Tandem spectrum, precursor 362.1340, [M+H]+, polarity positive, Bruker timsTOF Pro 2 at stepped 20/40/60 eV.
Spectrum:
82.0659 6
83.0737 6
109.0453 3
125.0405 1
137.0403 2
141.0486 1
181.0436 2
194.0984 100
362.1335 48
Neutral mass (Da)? 361.1260
Report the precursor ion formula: C18H21FN3O2S+
Give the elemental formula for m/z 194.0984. C11H13FNO+
Molecular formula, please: C18H20FN3O2S
Detected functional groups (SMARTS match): amide; tertiary amine; benzene ring; pyrrolidine; thiazole; aryl fluoride
Q: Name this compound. N-{4H,5H,6H-cyclopenta[d][1,3]thiazol-2-yl}-2-[3-(3-fluorophenoxy)pyrrolidin-1-yl]acetamide
In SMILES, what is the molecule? O=C(CN1CCC(Oc2cccc(F)c2)C1)Nc1nc2c(s1)CCC2
